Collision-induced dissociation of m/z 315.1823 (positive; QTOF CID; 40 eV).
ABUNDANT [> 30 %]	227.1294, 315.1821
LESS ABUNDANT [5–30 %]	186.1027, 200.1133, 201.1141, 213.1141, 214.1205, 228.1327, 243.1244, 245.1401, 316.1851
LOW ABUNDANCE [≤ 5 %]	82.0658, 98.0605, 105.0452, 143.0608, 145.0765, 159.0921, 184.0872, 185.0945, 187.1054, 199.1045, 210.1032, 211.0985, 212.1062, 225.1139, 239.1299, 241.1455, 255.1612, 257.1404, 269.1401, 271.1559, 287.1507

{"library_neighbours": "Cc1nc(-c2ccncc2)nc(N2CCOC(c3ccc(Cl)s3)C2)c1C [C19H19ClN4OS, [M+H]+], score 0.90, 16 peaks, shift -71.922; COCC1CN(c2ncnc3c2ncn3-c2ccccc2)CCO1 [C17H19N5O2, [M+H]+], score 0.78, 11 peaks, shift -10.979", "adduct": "[M+H]+", "formula": "C17H22N4O2", "fragments": "243.1244 C13H15N4O+; 227.1294 C13H15N4+; 213.1141 C12H13N4+; 201.1141 C11H13N4+; 186.1027 C11H12N3+", "smiles": "Cc1nc(-c2ccncc2)nc(N2CCOC(CO)CC2)c1C"}
